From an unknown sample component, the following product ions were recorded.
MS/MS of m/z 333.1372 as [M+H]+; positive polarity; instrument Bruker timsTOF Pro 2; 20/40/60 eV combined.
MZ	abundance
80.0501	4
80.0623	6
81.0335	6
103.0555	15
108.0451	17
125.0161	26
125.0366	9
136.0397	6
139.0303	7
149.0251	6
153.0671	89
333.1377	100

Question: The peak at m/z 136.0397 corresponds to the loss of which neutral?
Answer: C11H16ClN
Question: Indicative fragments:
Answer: 125.0161 = chlorobenzyl
Question: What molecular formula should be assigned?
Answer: C18H21ClN2O2
Question: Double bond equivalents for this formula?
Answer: 9
Question: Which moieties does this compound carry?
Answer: amide; benzene ring; aryl chloride
Question: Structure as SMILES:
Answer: CCC(CC)(NC(=O)c1ocnc1C1CC1)c1ccc(Cl)cc1
